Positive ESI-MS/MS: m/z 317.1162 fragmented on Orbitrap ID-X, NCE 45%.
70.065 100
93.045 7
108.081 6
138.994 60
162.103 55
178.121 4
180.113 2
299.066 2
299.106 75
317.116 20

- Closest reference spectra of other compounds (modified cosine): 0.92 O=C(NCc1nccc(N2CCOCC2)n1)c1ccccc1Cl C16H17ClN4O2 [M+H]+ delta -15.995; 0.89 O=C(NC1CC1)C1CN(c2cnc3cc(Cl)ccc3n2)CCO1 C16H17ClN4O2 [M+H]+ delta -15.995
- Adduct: [M+H]+
- Monoisotopic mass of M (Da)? 316.1091
- Formula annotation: C16H17ClN4O
- Which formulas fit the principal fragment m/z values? 299.106 C16H16ClN4+; 162.103 C9H12N3+; 138.994 C7H4ClO+; 93.045 C5H5N2+; 70.065 C4H8N+
- Any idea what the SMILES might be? O=C(NCc1nccc(N2CCCC2)n1)c1cccc(Cl)c1
